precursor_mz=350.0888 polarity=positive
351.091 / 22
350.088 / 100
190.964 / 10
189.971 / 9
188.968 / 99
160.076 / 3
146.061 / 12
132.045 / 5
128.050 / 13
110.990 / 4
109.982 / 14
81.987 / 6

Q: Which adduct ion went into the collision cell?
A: [M+H]+
Q: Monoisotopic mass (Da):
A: 349.0806
Q: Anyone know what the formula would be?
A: C17H19NO3S2
Q: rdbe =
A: 9
Q: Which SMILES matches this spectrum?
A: CC1CCCN(C(=O)c2csc(S(C)(=O)=O)c2)c2ccccc21
Q: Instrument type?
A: Bruker timsTOF Pro 2
Q: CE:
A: stepped 20/40/60 eV
Q: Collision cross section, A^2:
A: 177.8
